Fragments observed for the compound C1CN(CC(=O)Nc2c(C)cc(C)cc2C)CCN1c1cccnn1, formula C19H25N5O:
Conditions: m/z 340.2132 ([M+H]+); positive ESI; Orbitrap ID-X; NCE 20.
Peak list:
strong (>30%): 340.213 [C19H26N5O+] 177.114 [C9H13N4+] 122.071 [C6H8N3+]
medium (5-30%): 151.098 [C7H11N4+] 148.087 [C8H10N3+]
weak (<5%): 245.165 [C15H21N2O+] 82.065 [C5H8N+]
